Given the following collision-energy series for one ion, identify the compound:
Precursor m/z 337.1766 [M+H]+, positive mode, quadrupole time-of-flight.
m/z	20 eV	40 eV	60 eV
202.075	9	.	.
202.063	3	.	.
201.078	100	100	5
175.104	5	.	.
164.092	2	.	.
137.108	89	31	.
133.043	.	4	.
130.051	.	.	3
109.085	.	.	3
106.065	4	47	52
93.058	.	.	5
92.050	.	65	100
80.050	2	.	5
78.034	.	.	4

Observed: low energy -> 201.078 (C10H9N4O+) base peak; high energy -> 92.050 (C6H6N+) base peak.
1. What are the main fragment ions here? 201.078 C10H9N4O+, 137.108 C8H13N2+, 106.065 C7H8N+, 92.050 C6H6N+
2. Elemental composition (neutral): C18H20N6O
3. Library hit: 1-methyl-1-[1-(pyridin-2-yl)ethyl]-3-{1-[(pyridin-2-yl)methyl]-1H-pyrazol-3-yl}urea
4. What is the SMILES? CC(c1ccccn1)N(C)C(=O)Nc1ccn(Cc2ccccn2)n1
